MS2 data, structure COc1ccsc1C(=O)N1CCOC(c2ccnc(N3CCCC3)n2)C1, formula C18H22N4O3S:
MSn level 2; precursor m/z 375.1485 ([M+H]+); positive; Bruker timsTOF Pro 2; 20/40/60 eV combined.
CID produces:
108.0561/23 <C5H6N3+>
125.9776/159
140.0168/39 <C6H6NOS+>
141.0012/999 <C6H5O2S+>
150.0668/126 <C7H8N3O+>
169.0200/103
184.0434/564 <C8H10NO2S+>
190.0980/33 <C10H12N3O+>
192.1141/254 <C10H14N3O+>
261.1355/63 <C13H17N4O2+>
375.1493/874 <C18H23N4O3S+>
